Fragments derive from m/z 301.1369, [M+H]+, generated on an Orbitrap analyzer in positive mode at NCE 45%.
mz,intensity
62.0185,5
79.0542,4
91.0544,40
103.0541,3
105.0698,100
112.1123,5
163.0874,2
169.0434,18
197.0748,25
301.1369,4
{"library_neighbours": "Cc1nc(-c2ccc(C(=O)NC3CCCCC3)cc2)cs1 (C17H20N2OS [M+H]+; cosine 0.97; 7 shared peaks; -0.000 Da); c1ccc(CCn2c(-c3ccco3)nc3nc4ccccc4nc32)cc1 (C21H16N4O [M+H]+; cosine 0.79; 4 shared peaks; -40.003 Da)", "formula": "C17H20N2OS", "fragments": "197.0748 C9H13N2OS+; 169.0434 C7H9N2OS+; 105.0698 C8H9+; 91.0544 C7H7+; 79.0542 C6H7+; 62.0185 C2H6S+", "diagnostic_ions": "91.0544 = benzyl/tropylium", "smiles": "CCSc1nc(=O)n(CCc2ccccc2)c2c1CCC2"}
